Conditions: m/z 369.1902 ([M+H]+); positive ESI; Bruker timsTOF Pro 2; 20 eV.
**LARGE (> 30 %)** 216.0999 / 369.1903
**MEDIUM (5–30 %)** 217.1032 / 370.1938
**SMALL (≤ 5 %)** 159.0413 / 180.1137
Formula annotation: C18H23F3N4O. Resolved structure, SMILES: Cc1nn(C)c(C)c1NC(=O)C(C)N(C)Cc1ccc(C(F)(F)F)cc1.
